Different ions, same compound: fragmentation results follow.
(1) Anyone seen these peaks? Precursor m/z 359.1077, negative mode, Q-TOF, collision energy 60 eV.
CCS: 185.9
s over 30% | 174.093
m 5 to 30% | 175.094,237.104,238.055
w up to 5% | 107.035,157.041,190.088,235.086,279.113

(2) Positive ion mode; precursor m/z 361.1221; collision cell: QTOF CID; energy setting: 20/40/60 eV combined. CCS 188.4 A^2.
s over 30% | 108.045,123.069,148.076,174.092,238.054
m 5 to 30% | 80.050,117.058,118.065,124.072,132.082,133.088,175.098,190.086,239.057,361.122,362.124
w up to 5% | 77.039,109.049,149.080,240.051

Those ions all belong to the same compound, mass 360.1150 from 359.1077 as [M-H]-; 360.1148 from 361.1221 as [M+H]+.
formula	C18H20N2O4S
fragments	from the [M+H]+ precursor, 238.054 C11H12NO3S+, 174.092 C11H12NO+, 148.076 C9H10NO+, 123.069 C7H9NO+, 108.045 C6H6NO+
smiles	c12ccc(S(=O)(=O)Nc3ccccc3OC)cc1CCCN2C(C)=O
